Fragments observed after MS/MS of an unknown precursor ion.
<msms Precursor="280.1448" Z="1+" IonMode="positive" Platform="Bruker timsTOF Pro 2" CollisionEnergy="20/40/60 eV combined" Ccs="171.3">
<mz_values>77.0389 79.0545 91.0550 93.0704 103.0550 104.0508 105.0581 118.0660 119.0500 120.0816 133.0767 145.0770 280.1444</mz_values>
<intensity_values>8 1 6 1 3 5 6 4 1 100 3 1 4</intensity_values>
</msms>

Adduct [M+H]+ -> M = 280.1448 - 1.0073 = 279.1375 Da
Mass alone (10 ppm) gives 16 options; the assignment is C17H17N3O, error +1.3 ppm, RDBE 11.
Which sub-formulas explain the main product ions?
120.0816 C8H10N+, loss of C9H8N2O
105.0581 C7H7N+, loss of C10H11N2O
104.0508 C7H6N+, loss of C10H12N2O
91.0550 C7H7+, loss of C10H11N3O
77.0389 C6H5+, loss of C11H13N3O; phenyl
Here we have N-methyl-N-{[5-(4-methylphenyl)-1,3,4-oxadiazol-2-yl]methyl}aniline, C17H17N3O, whose SMILES is Cc1ccc(-c2nnc(CN(C)c3ccccc3)o2)cc1.
